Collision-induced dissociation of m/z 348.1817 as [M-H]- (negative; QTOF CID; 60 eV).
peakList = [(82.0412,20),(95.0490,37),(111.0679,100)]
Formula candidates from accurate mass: C17H29F2NO2S (+0.8 ppm), C13H28N5O4P (+3.1 ppm), C16H28FNO6 (-3.1 ppm), C20H23N5O (-3.7 ppm); 31 CHNOPSFCl formulas within 10 ppm
Neutral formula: C20H23N5O
Which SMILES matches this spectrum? Cc1cccc(C(NC(=O)NCc2nc(C)n[nH]2)c2cccc(C)c2)c1
